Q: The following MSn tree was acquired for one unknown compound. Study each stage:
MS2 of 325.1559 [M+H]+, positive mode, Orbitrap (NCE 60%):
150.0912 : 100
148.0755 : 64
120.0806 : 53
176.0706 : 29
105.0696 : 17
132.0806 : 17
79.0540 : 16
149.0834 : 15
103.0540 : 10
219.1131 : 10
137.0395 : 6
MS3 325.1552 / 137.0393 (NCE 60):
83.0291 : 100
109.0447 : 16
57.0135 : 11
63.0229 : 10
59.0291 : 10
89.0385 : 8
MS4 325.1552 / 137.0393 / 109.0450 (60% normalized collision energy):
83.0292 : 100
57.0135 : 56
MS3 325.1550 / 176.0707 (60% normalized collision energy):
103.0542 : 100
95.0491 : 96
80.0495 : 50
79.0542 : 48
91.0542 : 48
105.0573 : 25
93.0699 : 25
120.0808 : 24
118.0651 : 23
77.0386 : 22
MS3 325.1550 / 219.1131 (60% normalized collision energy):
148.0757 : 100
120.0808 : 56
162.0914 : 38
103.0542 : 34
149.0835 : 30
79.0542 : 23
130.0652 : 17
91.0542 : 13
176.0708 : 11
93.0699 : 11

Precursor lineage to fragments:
C19H21N2O3+, minus C9H11NO gives C10H10NO2+
C19H21N2O3+, minus C7H6O gives C12H15N2O2+
Question: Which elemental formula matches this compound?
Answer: C19H20N2O3
Question: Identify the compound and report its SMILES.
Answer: O=C(c1cc(=O)[nH]c2c1CCCC2)N1CCOc2ccccc2C1
